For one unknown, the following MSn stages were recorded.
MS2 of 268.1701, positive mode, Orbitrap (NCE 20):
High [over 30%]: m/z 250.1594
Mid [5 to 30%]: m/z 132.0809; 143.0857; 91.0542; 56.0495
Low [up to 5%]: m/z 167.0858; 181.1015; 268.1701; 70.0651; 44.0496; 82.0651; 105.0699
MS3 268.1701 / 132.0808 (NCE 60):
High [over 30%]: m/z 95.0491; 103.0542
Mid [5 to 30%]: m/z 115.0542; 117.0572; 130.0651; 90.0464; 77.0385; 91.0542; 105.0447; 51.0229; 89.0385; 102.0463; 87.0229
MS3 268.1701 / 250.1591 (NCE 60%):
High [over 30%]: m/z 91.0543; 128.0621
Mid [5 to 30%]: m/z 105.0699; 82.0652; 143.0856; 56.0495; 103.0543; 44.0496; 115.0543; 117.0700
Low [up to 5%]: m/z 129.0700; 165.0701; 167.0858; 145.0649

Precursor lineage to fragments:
C18H22NO+, minus C9H12O gives C9H10N+
C18H22NO+, minus H2O gives C18H20N+
Adduct: [M+H]+
Formula: C18H21NO
Class: Benzene and substituted derivatives / Diphenylmethanes
Smiles: OC(c1ccccc1)(c1ccccc1)C1CCNCC1
Name: Azacyclonol
